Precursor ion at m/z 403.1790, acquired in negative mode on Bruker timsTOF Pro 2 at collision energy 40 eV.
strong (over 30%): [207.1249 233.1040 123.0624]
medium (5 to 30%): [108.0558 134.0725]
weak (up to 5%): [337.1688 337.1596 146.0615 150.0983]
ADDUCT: [M+HCOO]-
FORMULA: C19H23FN4O2
SMILES: Cc1ccc(F)c(CC(=O)NC2CCOCC2Nc2ccnc(C)n2)c1
